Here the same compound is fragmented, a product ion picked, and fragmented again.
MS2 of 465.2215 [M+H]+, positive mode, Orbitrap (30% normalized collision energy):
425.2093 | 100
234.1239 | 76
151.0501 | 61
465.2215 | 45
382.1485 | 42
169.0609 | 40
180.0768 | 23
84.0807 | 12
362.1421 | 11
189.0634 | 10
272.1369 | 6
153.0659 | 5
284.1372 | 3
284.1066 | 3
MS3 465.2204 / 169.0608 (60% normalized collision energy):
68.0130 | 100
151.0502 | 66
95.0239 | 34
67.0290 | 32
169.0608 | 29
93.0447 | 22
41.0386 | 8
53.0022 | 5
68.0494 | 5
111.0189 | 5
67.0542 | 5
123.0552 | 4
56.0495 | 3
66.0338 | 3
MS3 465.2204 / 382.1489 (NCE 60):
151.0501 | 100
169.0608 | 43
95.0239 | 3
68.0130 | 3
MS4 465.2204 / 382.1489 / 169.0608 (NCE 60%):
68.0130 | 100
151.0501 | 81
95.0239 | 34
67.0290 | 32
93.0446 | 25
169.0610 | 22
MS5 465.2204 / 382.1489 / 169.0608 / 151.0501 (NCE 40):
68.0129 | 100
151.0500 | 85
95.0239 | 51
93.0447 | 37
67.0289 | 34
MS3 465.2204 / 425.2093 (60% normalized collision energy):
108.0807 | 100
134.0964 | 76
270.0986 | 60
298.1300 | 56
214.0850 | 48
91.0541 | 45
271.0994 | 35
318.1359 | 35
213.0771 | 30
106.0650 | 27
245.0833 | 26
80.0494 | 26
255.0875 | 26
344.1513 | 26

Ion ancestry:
C22H28F3N6O2+, minus F2H2 gives C22H26FN6O2+
- Which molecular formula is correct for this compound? C22H27F3N6O2
- Write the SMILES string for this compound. c1nc(N2CCN(C3CCN(C(=O)c4cc5n(n4)CCCO5)CC3)CC2)ccc1C(F)(F)F
